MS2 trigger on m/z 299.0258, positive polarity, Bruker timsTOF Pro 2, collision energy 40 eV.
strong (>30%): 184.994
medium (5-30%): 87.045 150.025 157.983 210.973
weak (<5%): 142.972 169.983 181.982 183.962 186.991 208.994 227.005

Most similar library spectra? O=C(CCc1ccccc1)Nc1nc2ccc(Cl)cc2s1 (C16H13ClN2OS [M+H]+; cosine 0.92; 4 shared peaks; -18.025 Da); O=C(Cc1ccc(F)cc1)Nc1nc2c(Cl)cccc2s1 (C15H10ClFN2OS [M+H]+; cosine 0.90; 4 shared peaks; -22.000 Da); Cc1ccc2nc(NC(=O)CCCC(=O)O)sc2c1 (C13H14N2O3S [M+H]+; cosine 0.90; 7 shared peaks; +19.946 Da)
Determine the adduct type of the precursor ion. [M+H]+
Formula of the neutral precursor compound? C12H11ClN2O3S
Main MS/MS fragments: 210.973 C8H4ClN2OS+; 208.994 C9H6ClN2S+; 184.994 C7H6ClN2S+; 150.025 C7H6N2S+; 87.045 C4H7O2+
Structure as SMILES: O=C(Nc1nc2cc(Cl)ccc2s1)C1COCCO1
